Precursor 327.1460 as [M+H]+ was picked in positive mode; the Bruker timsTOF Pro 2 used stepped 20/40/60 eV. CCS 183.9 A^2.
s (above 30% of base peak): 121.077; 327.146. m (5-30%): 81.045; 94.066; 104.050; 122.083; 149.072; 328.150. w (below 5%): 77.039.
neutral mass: 326.1379
fragments: 149.072 C8H9N2O+, 121.077 C7H9N2+, 94.066 C6H8N+
diagnostic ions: 77.039 = phenyl
formula: C17H18N4O3
rdbe: 11
smiles: COc1ccc(-c2noc(C3CCn4cncc4C3)n2)c(OC)c1
